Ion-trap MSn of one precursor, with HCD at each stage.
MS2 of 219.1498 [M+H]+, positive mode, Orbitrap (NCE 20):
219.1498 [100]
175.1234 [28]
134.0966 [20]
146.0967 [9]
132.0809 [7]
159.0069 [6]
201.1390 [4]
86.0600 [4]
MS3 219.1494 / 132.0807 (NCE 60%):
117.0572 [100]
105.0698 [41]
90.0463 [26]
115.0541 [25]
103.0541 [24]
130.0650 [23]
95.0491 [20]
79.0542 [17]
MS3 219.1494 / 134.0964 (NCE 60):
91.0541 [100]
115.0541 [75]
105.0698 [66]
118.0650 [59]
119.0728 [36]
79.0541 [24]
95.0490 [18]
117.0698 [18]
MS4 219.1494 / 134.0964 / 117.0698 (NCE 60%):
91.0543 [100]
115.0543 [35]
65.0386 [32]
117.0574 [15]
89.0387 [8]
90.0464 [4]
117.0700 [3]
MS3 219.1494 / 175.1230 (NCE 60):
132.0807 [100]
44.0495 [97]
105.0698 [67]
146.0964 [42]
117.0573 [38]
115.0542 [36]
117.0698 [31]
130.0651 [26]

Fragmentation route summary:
C13H19N2O+, minus C4H9NO gives C9H10N+
C13H19N2O+, minus C4H7NO gives C9H12N+, minus H3N gives C9H9+
C13H19N2O+, minus C2H4O gives C11H15N2+
1. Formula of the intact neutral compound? C13H18N2O
2. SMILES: c1ccc2c(c1)CCN(C1CNCC1O)C2
